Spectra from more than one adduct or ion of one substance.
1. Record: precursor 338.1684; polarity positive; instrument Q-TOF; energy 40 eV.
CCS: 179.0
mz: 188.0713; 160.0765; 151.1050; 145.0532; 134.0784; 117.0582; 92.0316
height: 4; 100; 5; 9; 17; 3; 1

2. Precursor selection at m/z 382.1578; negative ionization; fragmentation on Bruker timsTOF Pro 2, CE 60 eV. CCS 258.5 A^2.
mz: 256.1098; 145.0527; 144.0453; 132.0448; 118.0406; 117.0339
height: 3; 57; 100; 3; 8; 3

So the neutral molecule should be 337.1611 from 338.1684 as [M+H]+; 337.1596 from 382.1578 as [M+HCOO]-.
{"formula": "C17H21F2N3O2", "fragments": "from the [M+HCOO]- precursor, 144.0453 C9H6NO-; 132.0448 C8H6NO-; 117.0339 C8H5O-", "smiles": "COc1ccc2[nH]cc(CC(=O)NC3CCN(CC(F)F)C3)c2c1"}
